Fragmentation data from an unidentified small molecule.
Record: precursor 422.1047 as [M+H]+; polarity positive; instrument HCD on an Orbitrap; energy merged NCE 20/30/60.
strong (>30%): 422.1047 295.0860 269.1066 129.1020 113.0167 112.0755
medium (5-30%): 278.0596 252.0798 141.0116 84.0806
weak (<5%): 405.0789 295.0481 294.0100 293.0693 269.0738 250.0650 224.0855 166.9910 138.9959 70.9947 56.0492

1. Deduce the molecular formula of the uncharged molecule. C18H20ClN5O3S
2. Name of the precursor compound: 1-[2-(2-{[(4-CHLOROPHENYL)CARBAMOYL]AMINO}-1,3-THIAZOL-4-YL)ACETYL]PIPERIDINE-4-CARBOXAMIDE
3. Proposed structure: NC(=O)C1CCN(C(=O)Cc2csc(NC(=O)Nc3ccc(Cl)cc3)n2)CC1
